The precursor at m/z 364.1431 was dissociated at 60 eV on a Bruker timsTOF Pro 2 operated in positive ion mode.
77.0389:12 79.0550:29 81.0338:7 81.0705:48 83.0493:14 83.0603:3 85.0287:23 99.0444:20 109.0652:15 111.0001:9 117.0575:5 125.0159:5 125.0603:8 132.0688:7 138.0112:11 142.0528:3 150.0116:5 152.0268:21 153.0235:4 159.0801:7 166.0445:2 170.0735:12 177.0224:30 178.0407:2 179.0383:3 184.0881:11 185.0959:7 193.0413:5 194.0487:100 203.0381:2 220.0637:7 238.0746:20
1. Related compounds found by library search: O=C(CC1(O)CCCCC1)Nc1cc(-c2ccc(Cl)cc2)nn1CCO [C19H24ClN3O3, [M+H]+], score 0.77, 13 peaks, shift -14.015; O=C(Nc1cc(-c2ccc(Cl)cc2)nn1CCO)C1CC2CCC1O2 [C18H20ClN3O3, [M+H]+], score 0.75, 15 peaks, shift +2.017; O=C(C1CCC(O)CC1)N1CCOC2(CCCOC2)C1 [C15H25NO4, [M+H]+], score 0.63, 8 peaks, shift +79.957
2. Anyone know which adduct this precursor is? [M+H]+
3. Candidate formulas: C18H22ClN3O3 (+2.4 ppm), C10H26ClN5O5S (+4.1 ppm), C14H28Cl2FNO4 (-5.8 ppm); 88 CHNOPSFCl formulas within 10 ppm
4. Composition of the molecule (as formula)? C18H22ClN3O3
5. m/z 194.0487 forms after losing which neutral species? C9H14O3
6. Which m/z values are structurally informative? 77.0389 = phenyl
7. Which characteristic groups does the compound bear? amide, alcohol, benzene ring, pyrazole, aryl chloride
8. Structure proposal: O=C(CC1CCCOC1)Nc1cc(-c2ccc(Cl)cc2)nn1CCO
9. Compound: N-[3-(4-chlorophenyl)-1-(2-hydroxyethyl)-1H-pyrazol-5-yl]-2-(oxan-3-yl)acetamide
